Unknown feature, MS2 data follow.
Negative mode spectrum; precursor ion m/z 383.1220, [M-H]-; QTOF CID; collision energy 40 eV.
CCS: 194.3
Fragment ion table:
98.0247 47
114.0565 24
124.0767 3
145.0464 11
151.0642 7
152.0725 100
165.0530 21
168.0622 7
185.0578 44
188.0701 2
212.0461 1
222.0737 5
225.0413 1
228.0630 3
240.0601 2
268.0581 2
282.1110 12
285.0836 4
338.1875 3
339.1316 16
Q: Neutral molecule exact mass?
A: 384.1297
Q: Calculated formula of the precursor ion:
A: C18H18F3N2O4-
Q: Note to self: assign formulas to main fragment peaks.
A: 339.1316 C17H18F3N2O2-; 282.1110 C15H15F3NO-; 222.0737 C12H10F2NO-; 185.0578 C10H8F3-; 168.0622 C9H8F2N-; 151.0642 C8H9NO2-; 114.0565 C5H8NO2-; 98.0247 C4H4NO2-
Q: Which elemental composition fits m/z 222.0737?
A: C12H10F2NO-
Q: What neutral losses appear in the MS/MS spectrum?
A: CO2 (carbon dioxide) to 339.1316
Q: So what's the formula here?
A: C18H19F3N2O4
Q: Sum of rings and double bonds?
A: 9
Q: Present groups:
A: carboxylic acid, amide, lactam, benzene ring, pyrrolidine, trifluoromethyl
Q: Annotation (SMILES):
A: CN1C(=O)CC(C(=O)N2CCC(C(=O)O)C2)C1c1ccc(C(F)(F)F)cc1
Q: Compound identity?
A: 1-{1-methyl-5-oxo-2-[4-(trifluoromethyl)phenyl]pyrrolidine-3-carbonyl}pyrrolidine-3-carboxylic acid
